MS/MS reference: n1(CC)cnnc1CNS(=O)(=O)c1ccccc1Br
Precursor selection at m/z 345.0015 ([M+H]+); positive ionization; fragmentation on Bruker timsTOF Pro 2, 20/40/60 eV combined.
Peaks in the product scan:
70.0400 ... 0.22 "C2H4N3+" | 75.0232 ... 0.06 "C6H3+" | 76.0315 ... 0.05 "C6H4+" | 82.0399 ... 0.14 "C3H4N3+" | 97.0515 ... 0.20 "C3H5N4+" | 98.0717 ... 0.16 "C4H8N3+" | 110.0718 ... 0.85 "C5H8N3+" | 125.0827 ... 0.18 "C5H9N4+" | 154.9499 ... 0.51 "C6H4Br+" | 182.9555 ... 0.06 | 218.9120 ... 0.09 "C6H4BrO2S+" | 317.9728 ... 0.09 | 345.0023 ... 1.00 "C11H14BrN4O2S+"
Collision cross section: 164.9
